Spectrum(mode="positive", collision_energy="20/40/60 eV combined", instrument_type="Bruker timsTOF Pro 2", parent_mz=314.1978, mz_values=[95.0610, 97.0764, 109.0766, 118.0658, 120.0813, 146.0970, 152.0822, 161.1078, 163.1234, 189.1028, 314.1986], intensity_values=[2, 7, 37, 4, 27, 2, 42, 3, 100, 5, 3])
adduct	[M+H]+
neutral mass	313.1903
precursor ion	C17H24N5O+
fragments	189.1028 C11H13N2O+, 163.1234 C10H15N2+, 161.1078 C10H13N2+, 152.0822 C7H10N3O+, 120.0813 C8H10N+, 118.0658 C8H8N+, 109.0766 C6H9N2+, 97.0764 C5H9N2+
formula	C17H23N5O
rdbe	9
groups	aniline nitrogen, urea, benzene ring, piperazine, pyrazole
smiles	Cc1cc(CNC(=O)N2CCN(c3ccccc3)CC2)n(C)n1
